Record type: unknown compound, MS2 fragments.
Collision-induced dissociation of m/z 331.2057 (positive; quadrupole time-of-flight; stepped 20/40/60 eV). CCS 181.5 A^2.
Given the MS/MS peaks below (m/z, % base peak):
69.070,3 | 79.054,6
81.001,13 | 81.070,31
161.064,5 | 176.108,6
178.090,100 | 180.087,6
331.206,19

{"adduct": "[M+H]+", "formula": "C16H30N2O3S", "smiles": "S(C)(=O)(=O)C1CCC(NC(=O)NC2CCCCC2CC)CC1", "name": "3-(2-ethylcyclohexyl)-1-[(1s,4s)-4-methanesulfonylcyclohexyl]urea"}
